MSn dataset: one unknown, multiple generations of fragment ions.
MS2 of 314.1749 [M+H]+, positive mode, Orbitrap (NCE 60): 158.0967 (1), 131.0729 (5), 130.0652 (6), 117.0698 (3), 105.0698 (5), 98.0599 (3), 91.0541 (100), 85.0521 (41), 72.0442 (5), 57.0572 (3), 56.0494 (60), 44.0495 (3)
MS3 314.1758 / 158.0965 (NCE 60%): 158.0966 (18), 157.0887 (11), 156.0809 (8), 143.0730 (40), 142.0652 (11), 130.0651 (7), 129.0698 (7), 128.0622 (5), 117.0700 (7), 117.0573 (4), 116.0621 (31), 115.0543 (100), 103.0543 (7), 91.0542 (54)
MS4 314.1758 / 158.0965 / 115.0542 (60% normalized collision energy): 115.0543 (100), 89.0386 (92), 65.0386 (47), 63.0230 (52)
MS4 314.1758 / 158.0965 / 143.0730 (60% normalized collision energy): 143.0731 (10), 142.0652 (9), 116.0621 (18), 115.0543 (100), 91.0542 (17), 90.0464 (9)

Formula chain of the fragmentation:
C19H24NO3+, minus C8H12O3 gives C11H12N+, minus C2H5N gives C9H7+
C19H24NO3+, minus C8H12O3 gives C11H12N+, minus CH3 gives C10H9N+
Q: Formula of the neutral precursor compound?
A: C19H23NO3
Q: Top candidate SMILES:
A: CCOc1ccccc1OC(c1ccccc1)C1CNCCO1
Q: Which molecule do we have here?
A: Reboxetine
